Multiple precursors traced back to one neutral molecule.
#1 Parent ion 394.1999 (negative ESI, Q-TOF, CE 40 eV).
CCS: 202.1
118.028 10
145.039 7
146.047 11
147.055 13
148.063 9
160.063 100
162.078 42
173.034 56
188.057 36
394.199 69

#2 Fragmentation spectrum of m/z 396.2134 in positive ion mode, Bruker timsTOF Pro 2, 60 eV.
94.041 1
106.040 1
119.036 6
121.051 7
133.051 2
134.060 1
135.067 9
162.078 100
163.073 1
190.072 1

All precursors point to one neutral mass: 395.2072 from 394.1999 as [M-H]-, 395.2061 from 396.2134 as [M+H]+.
What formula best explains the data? C20H25N7O2
Major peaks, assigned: from the [M+H]+ precursor, 162.078 C7H8N5+, 121.051 C5H5N4+, 119.036 C5H3N4+
What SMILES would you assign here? COc1cccc(N2CCC(CNC(=O)CN(C)c3ncnc4nc[nH]c34)C2)c1
